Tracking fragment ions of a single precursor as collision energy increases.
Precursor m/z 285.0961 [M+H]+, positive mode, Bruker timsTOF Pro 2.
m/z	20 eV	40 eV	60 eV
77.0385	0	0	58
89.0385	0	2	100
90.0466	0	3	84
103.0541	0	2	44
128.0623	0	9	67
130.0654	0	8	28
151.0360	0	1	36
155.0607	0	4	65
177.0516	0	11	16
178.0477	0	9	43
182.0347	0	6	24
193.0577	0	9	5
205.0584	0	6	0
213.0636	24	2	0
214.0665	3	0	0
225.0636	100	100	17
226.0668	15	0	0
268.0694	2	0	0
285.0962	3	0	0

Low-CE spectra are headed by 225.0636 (C11H8F3N2+); high-CE spectra are headed by 89.0385 (C7H5+).
Key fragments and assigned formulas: 225.0636 C11H8F3N2+, 213.0636 C10H8F3N2+, 155.0607 C10H7N2+, 89.0385 C7H5+, 77.0385 C6H5+. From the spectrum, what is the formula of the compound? C12H11F3N4O. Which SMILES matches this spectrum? n1(-c2ccc(CNC(N)=O)cc2)ccc(C(F)(F)F)n1.
